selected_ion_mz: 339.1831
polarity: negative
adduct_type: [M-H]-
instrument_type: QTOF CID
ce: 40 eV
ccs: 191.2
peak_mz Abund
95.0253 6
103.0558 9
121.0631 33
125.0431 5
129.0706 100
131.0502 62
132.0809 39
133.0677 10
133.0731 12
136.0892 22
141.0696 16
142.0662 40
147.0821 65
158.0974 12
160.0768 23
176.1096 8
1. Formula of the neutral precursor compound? C19H24N4O2
2. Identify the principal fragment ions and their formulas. 160.0768 C10H10NO-, 147.0821 C10H11O-, 142.0662 C10H8N-, 141.0696 C11H9-, 136.0892 C7H10N3-, 132.0809 C9H10N-, 131.0502 C9H7O-, 129.0706 C10H9-
3. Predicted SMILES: Cn1cc(NC(=O)NCC2(c3ccccc3)CC(O)C2)c(C2CC2)n1
